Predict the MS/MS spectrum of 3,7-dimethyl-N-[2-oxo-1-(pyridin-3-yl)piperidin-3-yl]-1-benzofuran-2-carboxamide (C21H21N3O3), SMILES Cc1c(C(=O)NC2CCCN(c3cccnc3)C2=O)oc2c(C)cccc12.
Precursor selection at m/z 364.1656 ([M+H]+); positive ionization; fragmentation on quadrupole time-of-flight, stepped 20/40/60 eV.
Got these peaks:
91.0547 | 21
105.0451 | 26 C6H5N2+
115.0549 | 55 C9H7+
117.0704 | 52 C9H9+
145.0717 | 21
147.0926 | 320 C9H11N2+
173.0607 | 455 C11H9O2+
191.1061 | 25
218.0939 | 36 C11H12N3O2+
318.1250 | 21 C19H16N3O2+
346.1562 | 24 C21H20N3O2+
364.1680 | 1000 C21H22N3O3+
CCS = 197.3
